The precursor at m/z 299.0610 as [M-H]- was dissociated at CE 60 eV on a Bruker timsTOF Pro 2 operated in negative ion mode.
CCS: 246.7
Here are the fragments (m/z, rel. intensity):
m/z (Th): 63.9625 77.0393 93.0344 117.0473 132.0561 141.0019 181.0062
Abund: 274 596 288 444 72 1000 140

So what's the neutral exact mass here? 300.0681. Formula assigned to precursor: C14H11N4O2S-. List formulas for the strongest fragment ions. 141.0019 C6H5O2S-, 77.0393 C6H5-, 63.9625 O2S-. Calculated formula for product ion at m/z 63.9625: O2S-. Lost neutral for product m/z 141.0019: C8H6N4. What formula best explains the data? C14H12N4O2S. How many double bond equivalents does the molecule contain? 11. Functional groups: aniline nitrogen, sulfonamide, benzene ring. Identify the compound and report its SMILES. O=S(=O)(Nc1ncn(-c2ccccc2)n1)c1ccccc1.
